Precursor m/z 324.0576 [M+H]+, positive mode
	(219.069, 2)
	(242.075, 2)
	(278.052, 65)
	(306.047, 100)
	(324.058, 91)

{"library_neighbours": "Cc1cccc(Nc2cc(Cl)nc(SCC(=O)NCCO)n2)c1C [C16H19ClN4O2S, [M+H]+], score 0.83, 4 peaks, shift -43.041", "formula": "C14H14ClN3O2S", "fragments": "306.047 C14H13ClN3OS+; 278.052 C13H13ClN3S+", "neutral_losses": "H2O (water) to 306.047, CH2O2 (formic acid (or H2O + CO)) to 278.052", "class": "Organosulfur compounds > Thioethers > Aryl thioethers", "name": "Pirinixic acid", "smiles": "Cc1cccc(Nc2cc(Cl)nc(SCC(=O)O)n2)c1C", "instrument": "Orbitrap ID-X", "collision_energy": "NCE 20"}
